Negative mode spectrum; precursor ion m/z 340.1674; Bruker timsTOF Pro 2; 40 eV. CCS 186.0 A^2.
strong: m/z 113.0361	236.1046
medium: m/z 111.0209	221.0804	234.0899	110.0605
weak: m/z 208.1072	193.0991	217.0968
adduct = [M-H]-
formula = C19H23N3O3
name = 3-[2-(3,5-dimethyl-1,2-oxazol-4-yl)ethyl]-5-methyl-5-(2-phenylethyl)imidazolidine-2,4-dione
smiles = Cc1noc(C)c1CCN1C(=O)NC(C)(CCc2ccccc2)C1=O
